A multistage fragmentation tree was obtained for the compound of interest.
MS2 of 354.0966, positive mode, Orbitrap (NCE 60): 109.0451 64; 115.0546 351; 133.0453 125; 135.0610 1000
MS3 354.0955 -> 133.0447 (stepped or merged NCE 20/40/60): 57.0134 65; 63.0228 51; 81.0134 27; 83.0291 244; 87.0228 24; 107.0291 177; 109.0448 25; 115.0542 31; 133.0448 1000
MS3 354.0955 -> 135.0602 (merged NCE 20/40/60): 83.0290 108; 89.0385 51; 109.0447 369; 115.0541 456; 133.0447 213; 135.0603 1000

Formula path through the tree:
C20H17FNO2S+ -(C11H11NO2S)-> C9H6F+
C20H17FNO2S+ -(C11H9NO2S)-> C9H8F+
Q: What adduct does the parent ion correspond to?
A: [M+H-H2O]+
Q: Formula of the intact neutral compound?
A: C20H18FNO3S
Q: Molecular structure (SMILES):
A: O=C(NCC(O)c1ccc(-c2ccco2)s1)C1(c2ccc(F)cc2)CC1
